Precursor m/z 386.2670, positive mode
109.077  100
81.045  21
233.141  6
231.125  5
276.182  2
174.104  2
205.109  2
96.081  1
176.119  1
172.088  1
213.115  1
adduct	[M+H]+
formula	C20H31N7O
precursor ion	C20H32N7O+
rdbe	9
smiles	CCn1cc(CN(C)C(=O)c2nc(C)c(C)c(N3CCC(N(C)C)C3)n2)cn1
instrument	Bruker timsTOF Pro 2
collision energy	40 eV
ccs	196.0
